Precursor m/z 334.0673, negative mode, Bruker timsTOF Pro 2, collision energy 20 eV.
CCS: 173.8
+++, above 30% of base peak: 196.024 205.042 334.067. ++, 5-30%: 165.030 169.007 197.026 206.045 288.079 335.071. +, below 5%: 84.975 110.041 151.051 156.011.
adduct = [M-H]-
formula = C15H14FN3O3S
smiles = Cc1cc(C(=O)N2CSCC2C(=O)Nc2cccc(F)c2)on1
name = N-(3-fluorophenyl)-3-(3-methyl-1,2-oxazole-5-carbonyl)-1,3-thiazolidine-4-carboxamide
